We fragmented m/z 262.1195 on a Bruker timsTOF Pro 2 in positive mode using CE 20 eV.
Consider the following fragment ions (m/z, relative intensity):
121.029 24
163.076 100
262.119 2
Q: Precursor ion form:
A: [M+H]+
Q: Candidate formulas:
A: C8H18F3N3OS (-0.2 ppm), C13H15N3O3 (+3.4 ppm), C13H15F4N (-7.0 ppm), C7H16N7O2P (+7.3 ppm), C8H15F4N3O2 (+8.4 ppm); 15 CHNOPSFCl formulas within 10 ppm
Q: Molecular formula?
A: C13H15N3O3
Q: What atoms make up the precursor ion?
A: C13H16N3O3+
Q: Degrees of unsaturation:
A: 8
Q: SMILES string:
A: CCCOc1ccc(C(=O)Nc2nonc2C)cc1
